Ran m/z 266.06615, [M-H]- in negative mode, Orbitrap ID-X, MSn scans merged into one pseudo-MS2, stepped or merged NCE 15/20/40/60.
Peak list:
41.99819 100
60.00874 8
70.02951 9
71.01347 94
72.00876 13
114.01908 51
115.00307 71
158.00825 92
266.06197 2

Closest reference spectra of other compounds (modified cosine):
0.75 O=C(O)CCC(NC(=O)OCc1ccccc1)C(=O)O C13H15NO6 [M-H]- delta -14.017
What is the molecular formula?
C12H13NO6
Which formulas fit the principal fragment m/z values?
158.00825 C5H4NO5-, 115.00307 C4H3O4-, 114.01908 C4H4NO3-, 71.01347 C3H3O2-, 41.99819 CNO-
Hydrogen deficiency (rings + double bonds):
7
Assigned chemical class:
Carboxylic acids and derivatives / Amino acids, peptides, and analogues
Moieties:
carboxylic acid; carbamate; benzene ring
Structural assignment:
O=C(O)CC(NC(=O)OCc1ccccc1)C(=O)O
